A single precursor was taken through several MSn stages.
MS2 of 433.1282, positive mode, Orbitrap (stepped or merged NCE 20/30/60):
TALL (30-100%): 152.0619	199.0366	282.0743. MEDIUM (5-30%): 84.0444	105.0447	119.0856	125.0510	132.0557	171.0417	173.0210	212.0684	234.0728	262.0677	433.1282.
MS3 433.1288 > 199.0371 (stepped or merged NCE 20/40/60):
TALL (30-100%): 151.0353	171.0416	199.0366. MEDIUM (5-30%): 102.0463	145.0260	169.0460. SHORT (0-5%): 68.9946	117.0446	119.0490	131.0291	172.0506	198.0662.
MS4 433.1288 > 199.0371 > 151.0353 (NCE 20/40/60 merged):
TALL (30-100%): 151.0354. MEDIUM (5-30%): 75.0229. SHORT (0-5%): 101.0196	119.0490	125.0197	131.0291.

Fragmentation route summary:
C21H17F4N4O2+ -(C11H11FN4O)-> C10H6F3O+ -(CHFO)-> C9H5F2+
{"adduct": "[M+H]+", "formula": "C21H16F4N4O2", "class": "Benzene and substituted derivatives / Trifluoromethylbenzenes", "smiles": "CC1=C(C(=O)Nc2cc3cn[nH]c3cc2F)C(c2ccc(C(F)(F)F)cc2)CC(=O)N1"}
